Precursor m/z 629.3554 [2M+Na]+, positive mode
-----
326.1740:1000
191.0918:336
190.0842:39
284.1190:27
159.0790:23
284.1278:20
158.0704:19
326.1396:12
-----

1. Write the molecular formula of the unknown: C18H25NO3
2. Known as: 1-(oxan-4-yl)-3-[4-(propan-2-yl)phenoxy]pyrrolidin-2-one
3. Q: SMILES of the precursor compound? CC(C)c1ccc(OC2CCN(C3CCOCC3)C2=O)cc1
4. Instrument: Bruker timsTOF Pro 2
5. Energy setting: 60 eV
6. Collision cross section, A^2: 256.3
